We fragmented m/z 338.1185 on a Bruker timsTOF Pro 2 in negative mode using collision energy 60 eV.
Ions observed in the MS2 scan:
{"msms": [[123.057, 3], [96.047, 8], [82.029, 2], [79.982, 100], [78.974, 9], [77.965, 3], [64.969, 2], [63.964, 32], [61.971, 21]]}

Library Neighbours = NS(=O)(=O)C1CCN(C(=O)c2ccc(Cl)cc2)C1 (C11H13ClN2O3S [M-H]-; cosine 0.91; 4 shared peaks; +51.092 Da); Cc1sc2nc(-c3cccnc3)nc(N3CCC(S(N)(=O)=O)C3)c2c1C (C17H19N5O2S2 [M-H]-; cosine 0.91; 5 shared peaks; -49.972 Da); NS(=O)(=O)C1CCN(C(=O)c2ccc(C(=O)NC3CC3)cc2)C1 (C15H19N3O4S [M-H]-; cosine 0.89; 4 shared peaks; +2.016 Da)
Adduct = [M-H]-
Neutral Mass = 339.1253
Formula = C15H21N3O4S
Smiles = Cc1noc(C)c1C(C)NS(=O)(=O)N1CCCC1c1ccco1
